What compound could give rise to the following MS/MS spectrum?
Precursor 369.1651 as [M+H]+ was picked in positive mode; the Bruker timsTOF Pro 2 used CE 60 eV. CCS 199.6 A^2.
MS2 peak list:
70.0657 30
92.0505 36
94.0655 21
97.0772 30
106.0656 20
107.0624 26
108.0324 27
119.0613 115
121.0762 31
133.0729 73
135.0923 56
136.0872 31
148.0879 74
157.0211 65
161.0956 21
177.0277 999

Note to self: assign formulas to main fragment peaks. 177.0277 C6H4F3N2O+; 157.0211 C6H3F2N2O+; 136.0872 C7H10N3+; 121.0762 C7H9N2+; 70.0657 C4H8N+. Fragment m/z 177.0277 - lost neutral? C10H16N4. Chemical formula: C16H19F3N6O. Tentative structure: c1(C(=O)Nc2ccc(N3CCN(C)CC3)cn2)cnn(CC(F)(F)F)c1.
